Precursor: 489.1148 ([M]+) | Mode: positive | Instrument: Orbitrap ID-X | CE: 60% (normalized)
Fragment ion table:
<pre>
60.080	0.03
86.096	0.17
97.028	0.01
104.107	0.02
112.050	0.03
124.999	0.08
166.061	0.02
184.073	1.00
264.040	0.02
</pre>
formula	C14H27N4O11P2+
class	Pyrimidine ribonucleotides
smiles	C[N+](C)(C)CCOP(=O)(O)OP(=O)(O)OCC1OC(n2ccc(N)nc2=O)C(O)C1O
name	CDP-choline
